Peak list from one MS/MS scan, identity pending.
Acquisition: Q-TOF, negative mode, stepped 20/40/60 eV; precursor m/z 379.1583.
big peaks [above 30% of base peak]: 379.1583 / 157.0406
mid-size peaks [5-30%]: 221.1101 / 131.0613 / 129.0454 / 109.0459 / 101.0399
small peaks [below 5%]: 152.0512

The [M-H]- assignment implies a neutral mass of 379.1583 + 1.0073 = 380.1656 Da.
Taking C21H21FN4O2 from the 95 candidates at 10 ppm (+1.9 ppm error, RDBE 13).
Peak-by-peak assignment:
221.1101 C12H14FN2O-, loss of C9H6N2O
157.0406 C9H5N2O-, loss of C12H15FN2O
131.0613 C8H7N2-, loss of C13H13FN2O2
129.0454 C8H5N2-, loss of C13H15FN2O2
109.0459 C7H6F-, loss of C14H14N4O2
101.0399 C8H5-, loss of C13H15FN4O2
Parts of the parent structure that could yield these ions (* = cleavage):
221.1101 *N1CCN(C(=O)c2ccc(C)c(F)c2)CC1
157.0406 *C(=O)Cc1n[nH]c2ccccc12
131.0613 *Cc1n[nH]c2ccccc12
129.0454 *Cc1n[nH]c2ccccc12
In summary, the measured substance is Cc1ccc(C(=O)N2CCN(C(=O)Cc3n[nH]c4ccccc34)CC2)cc1F, of composition C21H21FN4O2.
